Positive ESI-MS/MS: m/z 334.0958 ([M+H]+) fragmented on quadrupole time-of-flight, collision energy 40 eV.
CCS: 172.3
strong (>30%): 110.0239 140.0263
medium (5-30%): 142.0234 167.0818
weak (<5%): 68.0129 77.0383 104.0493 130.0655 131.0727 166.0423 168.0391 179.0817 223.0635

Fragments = 167.0818 C8H11N2O2+; 166.0423 C9H9ClN+; 140.0263 C7H7ClN+; 110.0239 C5H4NO2+; 77.0383 C6H5+; 68.0129 C3H2NO+
Diagnostic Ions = 77.0383 = phenyl
Formula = C16H16ClN3O3
Groups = amide, lactam, benzene ring, aryl chloride
Smiles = Cc1ocnc1C(=O)N(C)C1CCN(c2ccccc2Cl)C1=O
